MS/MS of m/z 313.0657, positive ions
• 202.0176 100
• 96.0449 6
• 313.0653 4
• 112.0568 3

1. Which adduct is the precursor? [M+H]+
2. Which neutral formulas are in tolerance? C13H13FN2O4S (+1.3 ppm), C11H15F2O6P (+3.2 ppm), C6H13F4N4O4P (-8.4 ppm); 77 CHNOPSFCl formulas within 10 ppm
3. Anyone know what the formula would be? C13H13FN2O4S
4. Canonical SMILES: c1(NC(=O)CS(=O)(=O)Cc2cc(C)on2)ccccc1F
5. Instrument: Bruker timsTOF Pro 2
6. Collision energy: 20 eV
7. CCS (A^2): 164.2
